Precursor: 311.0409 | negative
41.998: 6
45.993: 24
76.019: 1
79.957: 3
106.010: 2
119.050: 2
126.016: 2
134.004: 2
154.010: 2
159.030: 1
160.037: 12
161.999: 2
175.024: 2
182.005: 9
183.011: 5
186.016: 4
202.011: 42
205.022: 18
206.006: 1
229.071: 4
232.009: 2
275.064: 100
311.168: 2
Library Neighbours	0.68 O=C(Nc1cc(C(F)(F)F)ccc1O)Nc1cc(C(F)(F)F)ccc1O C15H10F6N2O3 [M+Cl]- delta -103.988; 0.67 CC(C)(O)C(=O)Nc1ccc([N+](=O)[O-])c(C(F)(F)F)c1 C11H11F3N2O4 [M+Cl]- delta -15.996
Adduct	[M+Cl]-
Candidate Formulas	C6H12ClF3N6O (+0.6 ppm), C8H18ClFN2O3S (+1.6 ppm), C9H8N8O3 (-1.6 ppm), C11H11F3N2O3 (-2.5 ppm); 22 CHNOPSFCl formulas within 5 ppm
Formula	C11H11F3N2O3
Fragments	275.064 C11H10F3N2O3-, 229.071 C11H10F3NO-, 160.037 C7H5F3N-, 45.993 NO2-, 41.998 CNO-
Class	Trifluoromethylbenzenes
Smiles	CC(C)C(=O)Nc1ccc([N+](=O)[O-])c(C(F)(F)F)c1
Name	flutamide
Instrument	Orbitrap ID-X, MSn scans merged into one pseudo-MS2
Collision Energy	NCE 15/20/40/45/60 merged
